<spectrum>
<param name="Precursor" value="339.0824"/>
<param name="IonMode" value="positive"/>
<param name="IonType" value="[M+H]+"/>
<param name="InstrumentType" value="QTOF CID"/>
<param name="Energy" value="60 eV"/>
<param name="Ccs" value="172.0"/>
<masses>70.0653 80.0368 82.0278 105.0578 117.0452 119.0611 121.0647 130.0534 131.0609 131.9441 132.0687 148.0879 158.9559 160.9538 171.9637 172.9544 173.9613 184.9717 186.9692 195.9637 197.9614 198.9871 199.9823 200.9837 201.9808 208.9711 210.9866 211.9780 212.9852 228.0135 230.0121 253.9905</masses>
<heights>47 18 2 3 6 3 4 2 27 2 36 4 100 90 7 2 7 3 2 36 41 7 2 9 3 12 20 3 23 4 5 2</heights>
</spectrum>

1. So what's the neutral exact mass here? 338.0742
2. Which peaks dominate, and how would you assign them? 158.9559 C4H4BrN2+, 132.0687 C8H8N2+, 70.0653 C4H8N+
3. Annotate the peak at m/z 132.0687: C8H8N2+
4. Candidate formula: C14H19BrN4O
5. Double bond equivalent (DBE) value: 7
6. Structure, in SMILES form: CC(NC(=O)N1CCCC1c1ncc(Br)cn1)C1CC1
